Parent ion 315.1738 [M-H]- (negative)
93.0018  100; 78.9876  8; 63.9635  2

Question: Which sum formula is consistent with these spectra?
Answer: C15H28N2O3S
Question: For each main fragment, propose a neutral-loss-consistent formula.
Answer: 93.0018 C2H5O2S-; 78.9876 CH3O2S-
Question: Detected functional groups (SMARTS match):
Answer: sulfone; urea; pyrrolidine
Question: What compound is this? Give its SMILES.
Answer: CS(=O)(=O)CCNC(=O)N1CCCC1CC1CCCCC1
Question: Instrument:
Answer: Bruker timsTOF Pro 2
Question: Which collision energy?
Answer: stepped 20/40/60 eV
Question: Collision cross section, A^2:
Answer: 179.6
